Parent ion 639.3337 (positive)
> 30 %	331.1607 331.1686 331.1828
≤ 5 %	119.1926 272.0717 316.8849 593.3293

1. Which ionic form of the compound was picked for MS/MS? [2M+Na]+
2. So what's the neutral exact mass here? 308.1736
3. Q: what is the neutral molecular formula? C16H24N2O4
4. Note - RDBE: 6
5. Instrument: Bruker timsTOF Pro 2
6. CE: 20 eV
7. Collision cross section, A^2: 240.8
